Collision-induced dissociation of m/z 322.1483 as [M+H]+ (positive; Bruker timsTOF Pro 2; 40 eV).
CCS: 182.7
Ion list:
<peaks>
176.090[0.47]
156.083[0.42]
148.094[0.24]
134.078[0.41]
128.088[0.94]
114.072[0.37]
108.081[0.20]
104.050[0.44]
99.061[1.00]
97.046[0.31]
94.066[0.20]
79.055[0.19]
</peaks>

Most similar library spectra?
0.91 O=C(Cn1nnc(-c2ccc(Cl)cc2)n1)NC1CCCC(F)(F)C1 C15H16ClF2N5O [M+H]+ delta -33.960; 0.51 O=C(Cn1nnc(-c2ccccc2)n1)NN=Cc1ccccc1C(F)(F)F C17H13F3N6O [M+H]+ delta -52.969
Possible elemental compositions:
C12H18F3N5O2 (-0.7 ppm), C15H17F2N5O (+2.8 ppm), C9H19F4N5O3 (-4.3 ppm); 30 CHNOPSFCl formulas within 10 ppm
Give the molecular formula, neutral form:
C15H17F2N5O
Key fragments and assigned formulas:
176.090 C8H12F2NO+; 156.083 C8H11FNO+; 148.094 C7H12F2N+; 134.078 C6H10F2N+; 128.088 C7H11FN+; 114.072 C6H9FN+; 108.081 C7H10N+; 99.061 C6H8F+
Single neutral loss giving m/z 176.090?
C7H6N4
Q: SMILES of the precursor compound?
O=C(Cn1nnc(-c2ccccc2)n1)NC1CCC(F)(F)CC1
What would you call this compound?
N-(4,4-difluorocyclohexyl)-2-(5-phenyl-2H-1,2,3,4-tetrazol-2-yl)acetamide
